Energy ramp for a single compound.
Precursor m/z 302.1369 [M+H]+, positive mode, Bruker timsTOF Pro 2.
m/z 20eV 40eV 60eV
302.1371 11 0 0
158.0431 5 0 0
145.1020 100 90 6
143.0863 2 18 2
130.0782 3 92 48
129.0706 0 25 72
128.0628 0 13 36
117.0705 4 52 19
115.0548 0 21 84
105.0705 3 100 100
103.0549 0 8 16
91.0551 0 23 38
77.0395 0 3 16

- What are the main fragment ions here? 130.0782 C10H10+; 115.0548 C9H7+; 77.0395 C3H6FO+
- Predicted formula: C15H18F3NO2
- Give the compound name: N-[(1r,3r)-3-(2-methylphenyl)cyclobutyl]-2-(2,2,2-trifluoroethoxy)acetamide
- Propose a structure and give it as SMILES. C1(c2ccccc2C)CC(NC(=O)COCC(F)(F)F)C1
